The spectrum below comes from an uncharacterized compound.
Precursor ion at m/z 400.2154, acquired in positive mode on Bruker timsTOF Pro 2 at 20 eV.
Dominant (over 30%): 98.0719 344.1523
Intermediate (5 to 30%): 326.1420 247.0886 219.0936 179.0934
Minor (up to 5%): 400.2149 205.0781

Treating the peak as [M+H]+ leaves a neutral of 400.2154 - 1.0073 = 399.2081 Da.
The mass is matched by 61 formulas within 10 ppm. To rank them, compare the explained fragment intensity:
C20H33NO5S +0.4 ppm, 100%
C23H30ClN3O +1.0 ppm, 100%
C21H26FN5O2 +2.7 ppm, 100%
C24H25N5O +5.5 ppm, 100%
Product-ion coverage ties C21H26FN5O2 with C24H25N5O; formula assigned as C21H26FN5O2 (+2.7 ppm, RDBE 11).
Major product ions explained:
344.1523 C17H19FN5O2+, loss of butene (C4H8)
326.1420 C17H17FN5O+, loss of C4H10O
247.0886 C13H12FN2O2+, loss of C8H15N3
219.0936 C12H12FN2O+, loss of C9H15N3O
98.0719 C4H8N3+, loss of C17H19FN2O2
Structural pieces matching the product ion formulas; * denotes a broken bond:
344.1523 *n1nc(C)cc1NC(=O)C(Cc1c[nH]c2cc(F)ccc12)NC(C)=O
247.0886 *C(=O)C(Cc1c[nH]c2cc(F)ccc12)NC(C)=O
219.0936 *C(Cc1c[nH]c2cc(F)ccc12)NC(C)=O
98.0719 *Nc1cc(C)nn1*
The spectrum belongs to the C21H26FN5O2 compound CC(=O)NC(Cc1c[nH]c2cc(F)ccc12)C(=O)Nc1cc(C)nn1C(C)(C)C.
